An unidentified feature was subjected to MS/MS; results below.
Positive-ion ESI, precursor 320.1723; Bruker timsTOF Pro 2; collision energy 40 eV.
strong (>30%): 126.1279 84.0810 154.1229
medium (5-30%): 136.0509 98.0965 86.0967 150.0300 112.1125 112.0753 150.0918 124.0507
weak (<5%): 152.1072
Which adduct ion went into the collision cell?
[M+H]+
What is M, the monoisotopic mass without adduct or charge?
319.1644
Formula, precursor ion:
C15H22N5O3+
Main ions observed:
126.1279 C8H16N+, 98.0965 C6H12N+, 84.0810 C5H10N+
Give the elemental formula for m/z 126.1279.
C8H16N+
What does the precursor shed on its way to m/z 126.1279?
C7H6N4O3
Marker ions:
84.0810 = tetrahydropyridinium (piperidine type)
Neutral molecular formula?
C15H21N5O3
Number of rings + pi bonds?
8
List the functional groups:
tertiary amine, piperidine, pyrimidine
Candidate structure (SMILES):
CCCN1CCCC(c2nc(-c3cn(C)c(=O)[nH]c3=O)no2)C1
Which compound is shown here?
1-methyl-5-[5-(1-propylpiperidin-3-yl)-1,2,4-oxadiazol-3-yl]-1,2,3,4-tetrahydropyrimidine-2,4-dione
